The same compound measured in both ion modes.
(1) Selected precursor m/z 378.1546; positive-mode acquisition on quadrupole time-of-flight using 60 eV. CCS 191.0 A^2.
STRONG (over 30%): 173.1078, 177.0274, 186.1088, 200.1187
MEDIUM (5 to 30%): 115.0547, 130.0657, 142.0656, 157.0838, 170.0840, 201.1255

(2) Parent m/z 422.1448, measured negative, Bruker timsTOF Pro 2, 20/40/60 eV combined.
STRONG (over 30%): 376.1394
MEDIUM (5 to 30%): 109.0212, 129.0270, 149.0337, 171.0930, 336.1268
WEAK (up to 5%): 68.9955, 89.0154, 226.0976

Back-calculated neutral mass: 377.1473 from 378.1546 as [M+H]+; 377.1466 from 422.1448 as [M+HCOO]-.
FORMULA	C18H18F3N5O
FRAGMENTS	from the [M+H]+ precursor, 200.1187 C12H14N3+; 177.0274 C6H4F3N2O+; 173.1078 C11H13N2+; 142.0656 C10H8N+
SMILES	c1nn(CC(F)(F)F)cc1C(=O)NCc1cc(N(C)C)nc2ccccc12
NAME	N-{[2-(dimethylamino)quinolin-4-yl]methyl}-1-(2,2,2-trifluoroethyl)-1H-pyrazole-4-carboxamide
